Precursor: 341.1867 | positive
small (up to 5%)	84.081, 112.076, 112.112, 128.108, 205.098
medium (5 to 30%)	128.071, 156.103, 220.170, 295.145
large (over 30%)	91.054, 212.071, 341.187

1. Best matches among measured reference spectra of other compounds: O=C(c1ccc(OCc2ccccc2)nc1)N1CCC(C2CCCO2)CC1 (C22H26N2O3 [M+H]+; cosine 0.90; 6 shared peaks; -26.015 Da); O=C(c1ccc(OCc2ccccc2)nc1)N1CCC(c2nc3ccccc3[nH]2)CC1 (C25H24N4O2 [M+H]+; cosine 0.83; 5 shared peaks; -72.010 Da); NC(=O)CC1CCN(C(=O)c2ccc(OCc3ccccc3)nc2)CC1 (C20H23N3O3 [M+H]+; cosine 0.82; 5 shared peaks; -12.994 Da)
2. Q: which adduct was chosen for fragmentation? [M+H]+
3. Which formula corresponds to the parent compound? C20H24N2O3
4. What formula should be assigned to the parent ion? C20H25N2O3+
5. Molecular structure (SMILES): O(CC)C1CCCN(C(=O)c2ccc(OCc3ccccc3)nc2)C1
6. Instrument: Bruker timsTOF Pro 2
7. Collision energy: 20 eV
8. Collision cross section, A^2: 186.7
